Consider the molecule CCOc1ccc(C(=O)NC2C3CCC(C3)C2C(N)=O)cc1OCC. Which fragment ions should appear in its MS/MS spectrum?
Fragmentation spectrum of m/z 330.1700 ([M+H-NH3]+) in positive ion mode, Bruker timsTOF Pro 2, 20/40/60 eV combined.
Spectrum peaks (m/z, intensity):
193.087 = 100 C11H13O3+
137.024 = 56
165.055 = 45 C9H9O3+
109.029 = 19
330.170 = 18 C19H24NO4+
81.034 = 7 C5H5O+
Collision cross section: 183.8
